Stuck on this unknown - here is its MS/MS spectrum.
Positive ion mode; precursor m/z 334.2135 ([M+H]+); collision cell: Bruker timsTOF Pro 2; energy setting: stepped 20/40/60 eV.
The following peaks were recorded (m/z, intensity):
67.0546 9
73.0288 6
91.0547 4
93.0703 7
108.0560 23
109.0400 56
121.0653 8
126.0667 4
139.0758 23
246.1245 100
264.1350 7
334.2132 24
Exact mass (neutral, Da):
333.2052
What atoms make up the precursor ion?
C18H28N3O3+
Can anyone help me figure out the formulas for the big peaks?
246.1245 C13H16N3O2+; 109.0400 C5H5N2O+; 108.0560 C5H6N3+
m/z 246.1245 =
C13H16N3O2+
Determine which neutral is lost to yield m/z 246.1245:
C5H12O
From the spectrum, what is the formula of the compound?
C18H27N3O3
How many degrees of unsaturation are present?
7
Structural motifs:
carboxylic acid, amide, pyrazole
Report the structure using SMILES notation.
CCC(CC)n1nc(C)cc1C(=O)NC1CC2CCC1(C(=O)O)C2
